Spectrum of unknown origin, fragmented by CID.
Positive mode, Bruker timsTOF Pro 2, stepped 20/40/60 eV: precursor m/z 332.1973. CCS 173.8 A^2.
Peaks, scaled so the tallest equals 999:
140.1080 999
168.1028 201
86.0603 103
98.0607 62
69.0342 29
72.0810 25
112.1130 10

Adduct [M+H]+ -> M = 332.1973 - 1.0073 = 331.1900 Da
We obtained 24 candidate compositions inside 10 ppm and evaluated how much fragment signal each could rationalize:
C11H25N9OS -0.8 ppm, 100%
C18H25N3O3 +1.3 ppm, 100%
C15H26FN3O4 -2.1 ppm, 100%
C16H30NO4P -3.7 ppm, 100%
Rather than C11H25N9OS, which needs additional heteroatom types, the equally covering C18H25N3O3 is selected (+1.3 ppm, RDBE 8).
Going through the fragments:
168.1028 C9H14NO2+, loss of C9H12N2O
140.1080 C8H14NO+, loss of C10H12N2O2
98.0607 C5H8NO+, loss of C13H18N2O2
86.0603 C4H8NO+, loss of C14H18N2O2
This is 4-{[N,3-dimethyl-2-(2-oxopyrrolidin-1-yl)butanamido]methyl}benzamide (C18H25N3O3): N1(C(C(=O)N(C)Cc2ccc(C(N)=O)cc2)C(C)C)CCCC1=O
